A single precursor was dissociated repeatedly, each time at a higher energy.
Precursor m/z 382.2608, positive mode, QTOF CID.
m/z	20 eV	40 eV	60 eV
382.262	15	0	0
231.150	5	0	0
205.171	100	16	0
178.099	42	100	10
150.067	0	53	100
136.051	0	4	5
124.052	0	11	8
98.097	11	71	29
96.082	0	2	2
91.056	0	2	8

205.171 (C13H21N2+) rules the low-energy spectrum, and 150.067 (C7H8N3O+) rules the high-energy one.
Anyone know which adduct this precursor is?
[M+H]+
Fragment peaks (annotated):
205.171 C13H21N2+; 178.099 C9H12N3O+; 150.067 C7H8N3O+; 124.052 C5H6N3O+; 98.097 C6H12N+
Which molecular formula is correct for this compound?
C22H31N5O
Enter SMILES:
CN1CCC(N(Cc2ccccc2)C(=O)Nc2cc(C3CCC3)nn2C)CC1
